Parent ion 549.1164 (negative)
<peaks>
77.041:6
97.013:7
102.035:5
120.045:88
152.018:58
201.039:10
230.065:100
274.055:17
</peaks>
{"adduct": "[2M-H]-", "formula": "C14H13NO3S", "smiles": "c1ccc(C(=O)O)cc1C(=O)NCCc1ccsc1", "instrument": "Bruker timsTOF Pro 2", "collision_energy": "60 eV", "ccs": "231.4"}
